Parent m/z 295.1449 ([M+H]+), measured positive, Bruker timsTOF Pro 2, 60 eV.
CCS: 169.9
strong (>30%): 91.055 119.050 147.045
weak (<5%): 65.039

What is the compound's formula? C18H18N2O2
Can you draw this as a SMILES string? O=C(c1ccc2c(c1)CCO2)N(Cc1ccccn1)C1CC1
